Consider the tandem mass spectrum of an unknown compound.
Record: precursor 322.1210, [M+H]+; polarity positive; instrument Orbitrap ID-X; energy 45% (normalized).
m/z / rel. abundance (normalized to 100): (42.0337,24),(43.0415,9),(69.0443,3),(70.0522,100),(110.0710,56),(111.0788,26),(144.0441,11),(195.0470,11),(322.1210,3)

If [M+H]+ is correct, the neutral compound is 322.1210 - 1.0073 = 321.1137 Da.
27 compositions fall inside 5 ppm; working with C15H19N3O3S (-3.1 ppm; RDBE 8).
Proposed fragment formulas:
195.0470 C10H11O2S+, loss of C5H9N3O
111.0788 C5H9N3+, loss of C10H11O3S
110.0710 C5H8N3+, loss of C10H12O3S
Annotation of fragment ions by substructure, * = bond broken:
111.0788 *Nc1c(C)n[nH]c1C
110.0710 *Nc1c(C)n[nH]c1C
ID: Cc1n[nH]c(C)c1NS(=O)(=O)c1ccc2c(c1)CC(C)(C)O2  FORMULA: C15H19N3O3S
